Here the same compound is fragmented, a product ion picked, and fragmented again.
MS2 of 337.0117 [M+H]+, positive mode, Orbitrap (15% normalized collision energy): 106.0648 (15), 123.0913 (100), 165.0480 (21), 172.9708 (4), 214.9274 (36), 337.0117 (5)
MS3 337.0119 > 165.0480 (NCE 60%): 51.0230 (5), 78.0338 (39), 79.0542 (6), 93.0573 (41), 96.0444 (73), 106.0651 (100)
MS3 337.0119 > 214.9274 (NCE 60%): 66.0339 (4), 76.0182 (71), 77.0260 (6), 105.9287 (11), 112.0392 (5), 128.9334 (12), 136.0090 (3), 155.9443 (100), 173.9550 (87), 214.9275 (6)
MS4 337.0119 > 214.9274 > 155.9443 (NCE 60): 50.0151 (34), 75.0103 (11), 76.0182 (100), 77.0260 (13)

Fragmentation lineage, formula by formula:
C13H14BrN4S+ -(C5H5BrN2)-> C8H9N2S+
C13H14BrN4S+ -(C7H10N2)-> C6H4BrN2S+ -(CHNS)-> C5H3BrN+
{"formula": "C13H13BrN4S", "smiles": "SC(=NCCc1ccccn1)Nc1ccc(Br)cn1"}
